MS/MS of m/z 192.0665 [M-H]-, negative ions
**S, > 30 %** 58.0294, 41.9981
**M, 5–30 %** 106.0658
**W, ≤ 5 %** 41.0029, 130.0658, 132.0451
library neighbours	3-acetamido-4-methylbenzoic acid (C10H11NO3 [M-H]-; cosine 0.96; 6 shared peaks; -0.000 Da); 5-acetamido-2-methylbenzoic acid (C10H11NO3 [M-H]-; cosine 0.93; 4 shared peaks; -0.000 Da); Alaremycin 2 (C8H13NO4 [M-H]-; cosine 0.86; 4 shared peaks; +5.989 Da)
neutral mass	193.0739
formula	C10H11NO3
fragments	106.0658 C7H8N-, 58.0294 C2H4NO-, 41.9981 CNO-
rdbe	6
smiles	CC(=O)Nc1cccc(C(=O)O)c1C
name	3-ACETAMIDO-2-METHYLBENZOIC ACID
instrument	Orbitrap ID-X
collision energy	60% (normalized)
